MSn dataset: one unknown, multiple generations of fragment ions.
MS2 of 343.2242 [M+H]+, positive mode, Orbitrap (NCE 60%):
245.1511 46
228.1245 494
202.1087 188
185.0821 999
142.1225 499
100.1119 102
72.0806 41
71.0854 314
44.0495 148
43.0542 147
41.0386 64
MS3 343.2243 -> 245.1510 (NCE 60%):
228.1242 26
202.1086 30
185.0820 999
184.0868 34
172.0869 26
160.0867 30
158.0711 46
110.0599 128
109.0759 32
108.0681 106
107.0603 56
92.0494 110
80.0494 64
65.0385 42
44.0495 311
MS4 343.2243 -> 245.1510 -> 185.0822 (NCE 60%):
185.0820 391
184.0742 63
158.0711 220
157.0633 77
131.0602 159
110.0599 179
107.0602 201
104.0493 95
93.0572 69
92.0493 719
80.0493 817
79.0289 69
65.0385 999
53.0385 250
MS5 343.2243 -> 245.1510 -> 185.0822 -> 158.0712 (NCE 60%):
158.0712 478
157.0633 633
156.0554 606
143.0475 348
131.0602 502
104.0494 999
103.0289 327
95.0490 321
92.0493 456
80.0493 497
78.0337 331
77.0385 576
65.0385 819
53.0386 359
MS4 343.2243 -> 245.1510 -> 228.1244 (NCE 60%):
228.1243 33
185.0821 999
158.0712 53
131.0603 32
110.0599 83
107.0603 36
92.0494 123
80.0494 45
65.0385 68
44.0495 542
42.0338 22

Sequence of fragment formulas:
C18H27N6O+ -(C6H10O)-> C12H17N6+ -(C2H8N2)-> C10H9N4+ -(CHN)-> C9H8N3+
C18H27N6O+ -(C6H10O)-> C12H17N6+ -(H3N)-> C12H14N5+
Q: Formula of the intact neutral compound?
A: C18H26N6O
Q: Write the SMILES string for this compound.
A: CCC(CC)C(=O)NCCNc1ccc(Nc2cccc(C)n2)nn1
